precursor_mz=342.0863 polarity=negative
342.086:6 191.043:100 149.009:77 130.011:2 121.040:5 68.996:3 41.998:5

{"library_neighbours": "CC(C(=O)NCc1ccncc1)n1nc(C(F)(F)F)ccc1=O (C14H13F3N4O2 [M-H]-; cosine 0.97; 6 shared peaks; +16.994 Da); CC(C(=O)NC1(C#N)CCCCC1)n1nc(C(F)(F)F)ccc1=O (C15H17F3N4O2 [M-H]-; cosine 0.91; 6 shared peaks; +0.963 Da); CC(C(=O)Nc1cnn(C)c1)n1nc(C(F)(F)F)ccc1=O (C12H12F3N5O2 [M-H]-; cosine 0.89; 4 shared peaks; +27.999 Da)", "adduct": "[M-H]-", "formula": "C15H13F4N3O2", "fragments": "121.040 C6H5N2O-; 68.996 CF3-; 41.998 CNO-", "smiles": "Cc1ccc(F)cc1NC(=O)C(C)n1nc(C(F)(F)F)ccc1=O", "instrument": "Orbitrap ID-X", "collision_energy": "NCE 15/20/60 merged"}
